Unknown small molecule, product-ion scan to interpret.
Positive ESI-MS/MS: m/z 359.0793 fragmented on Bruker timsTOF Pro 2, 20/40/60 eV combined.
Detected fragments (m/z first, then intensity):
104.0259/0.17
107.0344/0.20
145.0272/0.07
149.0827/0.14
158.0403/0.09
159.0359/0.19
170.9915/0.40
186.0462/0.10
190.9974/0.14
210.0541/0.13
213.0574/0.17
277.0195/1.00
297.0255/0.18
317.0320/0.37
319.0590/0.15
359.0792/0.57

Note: [M+H]+ assumed; M = 359.0793 - 1.0073 = 358.0720 Da.
Even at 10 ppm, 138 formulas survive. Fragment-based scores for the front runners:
C16H17ClF2N2OS +0.6 ppm, 97%
C15H17F2N2O2PS +1.1 ppm, 100%
C10H15N8O3PS -1.5 ppm, 95%
C11H15ClN8O2S -1.9 ppm, 95%
C14H13F3N4O2S +2.5 ppm, 100%
Equal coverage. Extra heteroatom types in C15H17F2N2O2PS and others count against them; C14H13F3N4O2S stands (+2.5 ppm, RDBE 9).
So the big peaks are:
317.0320 C11H8F3N4O2S+, loss of propene (C3H6)
297.0255 C11H7F2N4O2S+, loss of C3H7F
277.0195 C11H6FN4O2S+, loss of C3H8F2
170.9915 C7H4FO2S+, loss of C7H10F2N4
107.0344 C4H3N4+, loss of C10H11F3O2S
Solution: N-[4-cyano-1-(propan-2-yl)-1H-pyrazol-3-yl]-2-(trifluoromethyl)benzene-1-sulfonamide (C14H13F3N4O2S), SMILES CC(C)n1cc(C#N)c(NS(=O)(=O)c2ccccc2C(F)(F)F)n1.
